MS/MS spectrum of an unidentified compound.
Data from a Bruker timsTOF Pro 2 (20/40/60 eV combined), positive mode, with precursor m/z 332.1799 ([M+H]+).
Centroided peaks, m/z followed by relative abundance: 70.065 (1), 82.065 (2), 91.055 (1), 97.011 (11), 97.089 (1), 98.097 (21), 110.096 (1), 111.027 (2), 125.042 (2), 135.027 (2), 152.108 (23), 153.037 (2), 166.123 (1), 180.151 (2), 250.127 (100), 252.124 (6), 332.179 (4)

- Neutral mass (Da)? 331.1718
- Which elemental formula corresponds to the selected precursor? C18H26N3OS+
- Assign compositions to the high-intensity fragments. 250.127 C14H20NOS+; 152.108 C9H14NO+; 98.097 C6H12N+; 97.011 C5H5S+
- Calculated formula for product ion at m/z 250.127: C14H20NOS+
- Determine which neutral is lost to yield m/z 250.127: C4H6N2
- Identify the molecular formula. C18H25N3OS
- How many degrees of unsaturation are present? 8
- Which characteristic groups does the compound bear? amide, piperidine, thiophene, pyrazole
- Deduced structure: Cc1cnn(CC2CCCCN2C(=O)CCCc2cccs2)c1
- Name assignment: 1-{2-[(4-methyl-1H-pyrazol-1-yl)methyl]piperidin-1-yl}-4-(thiophen-2-yl)butan-1-one
